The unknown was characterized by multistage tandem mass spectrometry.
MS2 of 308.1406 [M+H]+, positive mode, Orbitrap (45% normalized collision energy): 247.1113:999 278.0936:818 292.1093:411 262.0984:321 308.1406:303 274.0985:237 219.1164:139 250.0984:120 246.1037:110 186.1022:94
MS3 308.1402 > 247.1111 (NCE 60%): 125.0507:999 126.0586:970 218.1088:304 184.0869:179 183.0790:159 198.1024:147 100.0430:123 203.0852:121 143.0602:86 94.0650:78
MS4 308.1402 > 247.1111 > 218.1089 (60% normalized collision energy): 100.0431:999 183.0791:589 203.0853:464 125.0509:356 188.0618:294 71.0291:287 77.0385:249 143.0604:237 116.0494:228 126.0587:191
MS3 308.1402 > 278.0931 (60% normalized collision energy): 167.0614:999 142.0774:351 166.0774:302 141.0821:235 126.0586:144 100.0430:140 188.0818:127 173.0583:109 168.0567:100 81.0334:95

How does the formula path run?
C15H19FN3O3+ -(C2H5O2)-> C13H14FN3O+ -(CHO)-> C12H13FN3+
C15H19FN3O3+ -(C2H6)-> C13H13FN3O3+
formula: C15H18FN3O3
smiles: CCc1ncnc(Nc2cc(OC)c(OC)c(OC)c2)c1F
